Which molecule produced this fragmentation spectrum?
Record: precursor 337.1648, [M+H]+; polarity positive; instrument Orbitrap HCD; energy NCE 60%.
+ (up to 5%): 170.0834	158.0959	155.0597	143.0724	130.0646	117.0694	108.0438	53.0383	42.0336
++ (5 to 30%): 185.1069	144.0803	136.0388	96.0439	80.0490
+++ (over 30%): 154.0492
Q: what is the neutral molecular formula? C19H20N4O2. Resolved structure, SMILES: Cn1cc(-c2ccc(CCNC(=O)c3cccn(C)c3=O)cc2)cn1. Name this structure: 1-methyl-N-{2-[4-(1-methyl-1H-pyrazol-4-yl)phenyl]ethyl}-2-oxo-1,2-dihydropyridine-3-carboxamide.
